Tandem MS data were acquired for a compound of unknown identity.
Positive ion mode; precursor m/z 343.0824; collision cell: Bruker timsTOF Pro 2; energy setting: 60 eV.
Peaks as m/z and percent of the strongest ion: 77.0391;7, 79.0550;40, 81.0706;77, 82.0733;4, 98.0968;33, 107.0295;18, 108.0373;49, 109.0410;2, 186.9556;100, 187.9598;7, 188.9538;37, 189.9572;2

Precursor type [M+H]+; M(neutral) = 343.0824 - 1.0073 = 342.0751 Da.
The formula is C15H20BrFN2O (+2.4 ppm, RDBE 6).
Here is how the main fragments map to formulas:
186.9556 C7H5BrF+, loss of C8H16N2O
108.0373 C7H5F+, loss of C8H16BrN2O
107.0295 C7H4F+, loss of C8H17BrN2O
98.0968 C6H12N+, loss of C9H9BrFNO
81.0706 C6H9+, loss of C9H12BrFN2O
77.0391 C6H5+, loss of C9H16BrFN2O; phenyl
Annotated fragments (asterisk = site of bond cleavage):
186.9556 *Cc1cc(F)cc(Br)c1
108.0373 *Cc1cc(*)cc(F)c1
107.0295 *Cc1cc(*)cc(F)c1
81.0706 *C1CCC(*)CC1
Formula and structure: C15H20BrFN2O; CC(=O)NC1CCC(NCc2cc(F)cc(Br)c2)CC1
